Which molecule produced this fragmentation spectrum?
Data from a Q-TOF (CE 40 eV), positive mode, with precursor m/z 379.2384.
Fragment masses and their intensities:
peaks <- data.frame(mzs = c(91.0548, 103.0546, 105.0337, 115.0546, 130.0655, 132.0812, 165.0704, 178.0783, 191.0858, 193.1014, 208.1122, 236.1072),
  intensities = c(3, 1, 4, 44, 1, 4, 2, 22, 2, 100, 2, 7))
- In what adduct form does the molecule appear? [M+H]+
- What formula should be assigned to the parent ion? C24H31N2O2+
- m/z 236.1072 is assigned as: C16H14NO+
- Identify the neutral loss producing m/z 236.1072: C8H17NO
- Signature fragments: 91.0548 = benzyl/tropylium
- Top-ranked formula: C24H30N2O2
- Moieties: urea, benzene ring
- Compound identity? N-[2-(2-methyloxan-4-yl)ethyl]-3-phenyl-1,2,3,4-tetrahydroisoquinoline-2-carboxamide
- Give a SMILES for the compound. CC1CC(CCNC(=O)N2Cc3ccccc3CC2c2ccccc2)CCO1
